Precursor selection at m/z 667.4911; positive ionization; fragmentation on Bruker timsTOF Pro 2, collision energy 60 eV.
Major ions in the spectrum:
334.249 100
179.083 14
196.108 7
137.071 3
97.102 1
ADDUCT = [2M+H]+
FORMULA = C19H31N3O2
FRAGMENTS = 334.249 C19H32N3O2+; 196.108 C9H14N3O2+; 179.083 C9H11N2O2+
GROUPS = amide; pyrimidine
SMILES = Cc1nc(=O)[nH]c(C)c1CCC(=O)NC(C)C(C)C1CCCCC1
